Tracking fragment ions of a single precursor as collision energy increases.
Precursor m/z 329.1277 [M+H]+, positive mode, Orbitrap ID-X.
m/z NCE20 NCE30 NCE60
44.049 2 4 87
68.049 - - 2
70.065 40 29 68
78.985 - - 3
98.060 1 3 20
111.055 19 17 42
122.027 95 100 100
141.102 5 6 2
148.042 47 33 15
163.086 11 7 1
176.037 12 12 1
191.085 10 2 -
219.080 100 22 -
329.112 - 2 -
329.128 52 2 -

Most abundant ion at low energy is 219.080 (C8H15N2O3S+); at high energy it is 122.027 (C3H8NO2S+).
Q: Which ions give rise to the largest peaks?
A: 219.080 C8H15N2O3S+; 191.085 C7H15N2O2S+; 176.037 C6H10NO3S+; 163.086 C9H11N2O+; 122.027 C3H8NO2S+; 111.055 C5H7N2O+; 98.060 C5H8NO+; 70.065 C4H8N+
Q: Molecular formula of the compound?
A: C13H20N4O4S
Q: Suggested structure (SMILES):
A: C(=O)(CN(C)S(C)(=O)=O)N1CCC(Oc2ccc(C)nn2)C1
